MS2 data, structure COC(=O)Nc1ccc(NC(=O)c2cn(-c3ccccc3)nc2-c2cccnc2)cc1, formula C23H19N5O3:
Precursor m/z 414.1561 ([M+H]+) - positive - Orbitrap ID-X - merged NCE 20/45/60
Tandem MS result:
ms2:
  248.082: 100
  414.156: 60
  382.130: 41
  220.087: 14
  370.166: 6
  222.103: 5
  192.081: 3
